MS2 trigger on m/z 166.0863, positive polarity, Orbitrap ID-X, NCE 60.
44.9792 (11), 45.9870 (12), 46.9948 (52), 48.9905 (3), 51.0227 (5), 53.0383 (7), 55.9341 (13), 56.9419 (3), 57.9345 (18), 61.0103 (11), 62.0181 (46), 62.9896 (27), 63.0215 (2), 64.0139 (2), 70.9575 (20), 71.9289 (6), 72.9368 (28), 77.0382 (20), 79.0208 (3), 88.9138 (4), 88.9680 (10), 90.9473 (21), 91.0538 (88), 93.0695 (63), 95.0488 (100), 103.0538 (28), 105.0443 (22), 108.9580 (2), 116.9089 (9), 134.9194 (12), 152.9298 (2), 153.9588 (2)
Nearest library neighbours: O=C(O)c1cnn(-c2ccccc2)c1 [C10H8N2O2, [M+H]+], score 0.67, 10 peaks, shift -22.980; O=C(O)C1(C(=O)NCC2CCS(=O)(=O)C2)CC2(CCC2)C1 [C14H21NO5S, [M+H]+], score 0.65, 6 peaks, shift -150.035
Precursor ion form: [M+H]+
MolecularFormula: C9H11NO2
Can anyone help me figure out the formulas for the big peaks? 103.0538 C8H7+; 93.0695 C7H9+; 91.0538 C7H7+; 77.0382 C6H5+
Telltale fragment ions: 91.0538 = benzyl/tropylium, 77.0382 = phenyl
Rings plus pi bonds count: 5
SMILES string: NCc1ccccc1CC(=O)O
